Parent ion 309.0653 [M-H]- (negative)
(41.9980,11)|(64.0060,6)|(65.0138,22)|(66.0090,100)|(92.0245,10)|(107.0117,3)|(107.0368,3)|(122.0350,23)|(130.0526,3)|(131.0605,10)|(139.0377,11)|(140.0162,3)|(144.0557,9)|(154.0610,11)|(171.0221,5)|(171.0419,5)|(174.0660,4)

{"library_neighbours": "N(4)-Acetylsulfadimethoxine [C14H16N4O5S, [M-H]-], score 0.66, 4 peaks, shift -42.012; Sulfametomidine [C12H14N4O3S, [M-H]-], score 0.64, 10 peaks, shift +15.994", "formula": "C12H14N4O4S", "fragments": "171.0221 C6H7N2O2S-, 154.0610 C6H8N3O2-, 139.0377 C5H5N3O2-, 122.0350 C5H4N3O-, 92.0245 C4H2N3-", "class": "Benzene and substituted derivatives / Benzenesulfonamides", "name": "sulfadimethoxine", "smiles": "COc1cc(NS(=O)(=O)c2ccc(N)cc2)nc(OC)n1", "instrument": "Orbitrap ID-X", "collision_energy": "NCE 60"}
